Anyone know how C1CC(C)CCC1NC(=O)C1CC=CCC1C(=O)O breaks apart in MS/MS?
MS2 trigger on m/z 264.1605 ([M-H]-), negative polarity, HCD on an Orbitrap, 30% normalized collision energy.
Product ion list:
strong (>30%): 220.1700 [C14H22NO-] 246.1491 [C15H20NO2-]
medium (5-30%): 216.1389 [C14H18NO-] 218.1545 [C14H20NO-] 264.1596 [C15H22NO3-]
weak (<5%): 107.0501 [C7H7O-] 124.0401 [C6H6NO2-]
